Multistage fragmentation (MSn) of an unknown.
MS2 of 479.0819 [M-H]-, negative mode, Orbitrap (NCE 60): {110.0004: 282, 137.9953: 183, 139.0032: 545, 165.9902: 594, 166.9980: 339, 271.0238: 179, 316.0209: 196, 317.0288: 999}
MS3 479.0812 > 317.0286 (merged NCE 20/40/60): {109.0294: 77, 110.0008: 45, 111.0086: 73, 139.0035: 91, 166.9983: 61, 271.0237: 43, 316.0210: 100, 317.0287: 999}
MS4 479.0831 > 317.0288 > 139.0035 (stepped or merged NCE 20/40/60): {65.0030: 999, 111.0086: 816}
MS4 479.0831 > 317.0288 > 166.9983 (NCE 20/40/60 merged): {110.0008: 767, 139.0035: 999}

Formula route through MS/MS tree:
C21H19O13- -(C6H10O5)-> C15H9O8-
What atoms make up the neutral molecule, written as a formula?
C21H20O13
Q: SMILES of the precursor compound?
O=c1c(O)c(-c2ccc(O)c(O)c2)oc2cc(OC3OC(CO)C(O)C(O)C3O)c(O)c(O)c12
State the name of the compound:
Quercetagitrin
Producer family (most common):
Asteraceae
